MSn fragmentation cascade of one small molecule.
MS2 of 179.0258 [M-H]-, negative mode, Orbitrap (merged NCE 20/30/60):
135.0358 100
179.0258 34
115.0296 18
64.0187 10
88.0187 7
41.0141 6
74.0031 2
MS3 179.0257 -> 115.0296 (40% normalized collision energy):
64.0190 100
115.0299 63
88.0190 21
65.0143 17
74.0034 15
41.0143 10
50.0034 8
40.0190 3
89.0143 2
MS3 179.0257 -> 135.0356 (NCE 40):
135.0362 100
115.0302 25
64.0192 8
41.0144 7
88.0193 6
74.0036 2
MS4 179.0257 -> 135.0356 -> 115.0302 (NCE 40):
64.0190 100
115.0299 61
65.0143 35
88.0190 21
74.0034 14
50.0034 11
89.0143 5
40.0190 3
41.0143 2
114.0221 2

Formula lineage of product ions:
C8H4FN2O2- -(CHFO2)-> C7H3N2-
C8H4FN2O2- -(CO2)-> C7H4FN2- -(FH)-> C7H3N2-
FORMULA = C8H5FN2O2
SMILES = O=C(O)c1cc(F)cc2[nH]cnc12
